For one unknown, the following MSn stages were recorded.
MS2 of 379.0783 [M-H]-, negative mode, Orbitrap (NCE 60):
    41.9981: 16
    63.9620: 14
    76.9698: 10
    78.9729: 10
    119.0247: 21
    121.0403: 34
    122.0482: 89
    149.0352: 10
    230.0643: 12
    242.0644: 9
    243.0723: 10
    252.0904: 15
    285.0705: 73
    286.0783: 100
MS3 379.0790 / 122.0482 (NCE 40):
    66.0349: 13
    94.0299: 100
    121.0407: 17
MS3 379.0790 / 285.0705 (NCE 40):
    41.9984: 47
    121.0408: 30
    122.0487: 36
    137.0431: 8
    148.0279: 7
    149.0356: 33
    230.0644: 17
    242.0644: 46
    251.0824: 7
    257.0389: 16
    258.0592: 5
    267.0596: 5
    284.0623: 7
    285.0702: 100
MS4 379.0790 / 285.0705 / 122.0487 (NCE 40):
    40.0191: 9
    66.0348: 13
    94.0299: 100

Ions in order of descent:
C17H19N2O4S2-, minus C2H6O2S gives C15H13N2O2S-
{"formula": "C17H20N2O4S2", "smiles": "COc1ccc(NC(=O)c2csc3c2CCCC3)cc1NS(C)(=O)=O"}
